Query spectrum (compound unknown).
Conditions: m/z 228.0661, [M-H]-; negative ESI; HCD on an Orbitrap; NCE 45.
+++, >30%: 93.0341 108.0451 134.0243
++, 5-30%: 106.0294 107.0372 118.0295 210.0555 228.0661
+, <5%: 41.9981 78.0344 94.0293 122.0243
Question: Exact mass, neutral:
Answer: 229.0739
Question: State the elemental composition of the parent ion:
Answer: C13H10NO3-
Question: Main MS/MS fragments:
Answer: 210.0555 C13H8NO2-, 134.0243 C7H4NO2-, 118.0295 C7H4NO-, 108.0451 C6H6NO-, 107.0372 C6H5NO-, 106.0294 C6H4NO-, 93.0341 C6H5O-, 78.0344 C5H4N-
Question: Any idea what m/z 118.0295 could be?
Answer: C7H4NO-
Question: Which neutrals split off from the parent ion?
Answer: H2O (water) to 210.0555
Question: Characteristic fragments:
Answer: 41.9981 = cyanate
Question: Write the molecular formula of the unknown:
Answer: C13H11NO3
Question: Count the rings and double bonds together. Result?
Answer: 9
Question: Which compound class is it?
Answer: Benzene and substituted derivatives / Anilides
Question: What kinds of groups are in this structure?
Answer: amide; phenol; benzene ring
Question: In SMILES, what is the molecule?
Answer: O=C(Nc1ccc(O)cc1)c1ccccc1O
Question: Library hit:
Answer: osalmid
